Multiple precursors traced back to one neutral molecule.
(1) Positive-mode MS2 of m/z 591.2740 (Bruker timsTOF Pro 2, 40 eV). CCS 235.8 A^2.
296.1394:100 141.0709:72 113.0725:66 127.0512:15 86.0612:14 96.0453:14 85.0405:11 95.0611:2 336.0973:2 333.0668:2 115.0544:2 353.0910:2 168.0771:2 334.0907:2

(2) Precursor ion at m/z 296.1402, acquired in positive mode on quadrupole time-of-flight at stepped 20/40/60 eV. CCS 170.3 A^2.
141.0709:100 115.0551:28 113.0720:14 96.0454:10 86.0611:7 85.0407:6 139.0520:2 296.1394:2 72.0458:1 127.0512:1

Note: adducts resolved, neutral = 295.1334 from 591.2740 as [2M+H]+; 295.1329 from 296.1402 as [M+H]+.
- Provide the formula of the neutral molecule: C17H17N3O2
- Interpreted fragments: from the [M+H]+ precursor, 141.0709 C11H9+, 113.0720 C5H9N2O+, 96.0454 C5H6NO+
- Elucidated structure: Cc1noc(C)c1NC(=O)NCc1ccc2ccccc2c1
